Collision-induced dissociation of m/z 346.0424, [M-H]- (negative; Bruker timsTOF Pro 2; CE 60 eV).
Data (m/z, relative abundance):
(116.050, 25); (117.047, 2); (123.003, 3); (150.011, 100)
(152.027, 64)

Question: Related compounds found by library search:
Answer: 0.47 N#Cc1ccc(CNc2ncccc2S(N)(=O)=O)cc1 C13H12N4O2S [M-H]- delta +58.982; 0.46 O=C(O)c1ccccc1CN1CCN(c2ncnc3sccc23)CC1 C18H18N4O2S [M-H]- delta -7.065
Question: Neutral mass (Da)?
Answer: 347.0495
Question: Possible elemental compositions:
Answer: C16H14ClN3O2S (+0.4 ppm), C13H12ClF6NO (-4.3 ppm), C10H16Cl2F5NO2 (+5.3 ppm), C9H8F3N9OS (-8.0 ppm), C8H15ClFN5O5S (+8.7 ppm); 106 CHNOPSFCl formulas within 10 ppm
Question: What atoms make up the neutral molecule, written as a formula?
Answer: C16H14ClN3O2S
Question: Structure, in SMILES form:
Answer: O=C(Nc1nc(C2CC2)cs1)C(=O)N1CCc2cc(Cl)ccc21
